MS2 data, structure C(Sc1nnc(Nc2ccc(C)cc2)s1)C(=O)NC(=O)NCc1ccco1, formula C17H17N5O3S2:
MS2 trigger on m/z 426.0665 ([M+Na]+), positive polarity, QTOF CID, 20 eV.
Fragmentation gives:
peak 426.066 414 (C17H17N5NaO3S2+); peak 331.012 20; peak 329.015 457; peak 307.033 20; peak 307.030 22; peak 303.037 37; peak 288.003 135 (C11H6N5OS2+); peak 287.017 44; peak 287.007 137 (C12H7N4OS2+); peak 286.009 999 (C11H9N3NaOS2+)
Ion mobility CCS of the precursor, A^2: 193.4
